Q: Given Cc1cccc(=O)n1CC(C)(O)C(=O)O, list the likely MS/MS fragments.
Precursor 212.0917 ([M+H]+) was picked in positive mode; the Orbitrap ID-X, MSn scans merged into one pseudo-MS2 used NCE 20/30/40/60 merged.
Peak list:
57.033 <0.05> 65.038 <0.21> 80.049 <0.04> 92.049 <0.07> 94.065 <0.11> 95.073 <0.03> 110.060 <0.52> 123.068 <0.05> 124.076 <0.03> 148.076 <0.05> 166.086 <1.00> 176.071 <0.05> 194.081 <0.03> 212.091 <0.14>
